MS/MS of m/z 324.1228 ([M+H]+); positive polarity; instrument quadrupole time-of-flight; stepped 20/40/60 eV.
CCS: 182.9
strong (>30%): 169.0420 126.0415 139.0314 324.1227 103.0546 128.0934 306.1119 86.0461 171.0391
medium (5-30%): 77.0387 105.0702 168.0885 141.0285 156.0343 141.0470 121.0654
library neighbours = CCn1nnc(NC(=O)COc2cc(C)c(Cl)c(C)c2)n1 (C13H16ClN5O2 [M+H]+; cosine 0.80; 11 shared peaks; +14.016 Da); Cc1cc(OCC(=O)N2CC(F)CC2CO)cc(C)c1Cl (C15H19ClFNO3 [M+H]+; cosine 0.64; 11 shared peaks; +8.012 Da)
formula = C14H18ClN5O2
groups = amide, benzene ring, aryl chloride
smiles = CCCn1nnc(NC(=O)COc2cc(C)c(Cl)c(C)c2)n1
name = 2-(4-chloro-3,5-dimethylphenoxy)-N-(2-propyl-2H-1,2,3,4-tetrazol-5-yl)acetamide
